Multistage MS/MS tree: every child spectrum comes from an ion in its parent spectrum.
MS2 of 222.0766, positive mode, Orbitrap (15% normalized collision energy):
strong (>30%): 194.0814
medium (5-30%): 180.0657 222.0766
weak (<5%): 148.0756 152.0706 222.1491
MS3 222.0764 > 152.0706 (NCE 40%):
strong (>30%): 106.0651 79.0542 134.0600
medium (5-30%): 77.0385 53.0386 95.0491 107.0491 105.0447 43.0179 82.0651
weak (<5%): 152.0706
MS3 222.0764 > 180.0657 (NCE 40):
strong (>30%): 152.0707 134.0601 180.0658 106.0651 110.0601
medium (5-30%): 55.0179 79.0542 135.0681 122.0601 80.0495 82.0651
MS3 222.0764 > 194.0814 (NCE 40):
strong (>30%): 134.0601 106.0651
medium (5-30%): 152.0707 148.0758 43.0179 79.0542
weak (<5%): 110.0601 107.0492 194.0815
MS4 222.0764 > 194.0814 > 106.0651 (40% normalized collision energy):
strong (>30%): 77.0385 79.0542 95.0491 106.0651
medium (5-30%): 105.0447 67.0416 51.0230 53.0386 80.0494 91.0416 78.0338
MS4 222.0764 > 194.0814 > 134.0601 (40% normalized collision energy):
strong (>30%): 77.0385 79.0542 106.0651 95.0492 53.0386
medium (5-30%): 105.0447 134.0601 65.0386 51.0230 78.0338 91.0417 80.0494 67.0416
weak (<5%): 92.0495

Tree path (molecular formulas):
C11H12NO4+ -(C3H2O2)-> C8H10NO2+
C11H12NO4+ -(C2H2O)-> C9H10NO3+
C11H12NO4+ -(CO)-> C10H12NO3+ -(C3H4O3)-> C7H8N+
C11H12NO4+ -(CO)-> C10H12NO3+ -(C2H4O2)-> C8H8NO+
- What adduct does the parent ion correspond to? [M+H-H2O]+
- Elemental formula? C11H13NO5
- Report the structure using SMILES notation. CC(=O)c1[nH]cc(CCC(=O)O)c1CC(=O)O
